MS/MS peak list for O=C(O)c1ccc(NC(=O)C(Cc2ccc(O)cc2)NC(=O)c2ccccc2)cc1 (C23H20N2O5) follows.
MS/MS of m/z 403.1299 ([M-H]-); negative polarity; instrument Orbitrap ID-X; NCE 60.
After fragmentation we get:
160.040 = 0.09 [C9H6NO2-], 145.029 = 0.05 [C9H5O2-], 136.040 = 0.20 [C7H6NO2-], 116.050 = 0.08 [C8H6N-], 92.050 = 1.00 [C6H6N-]
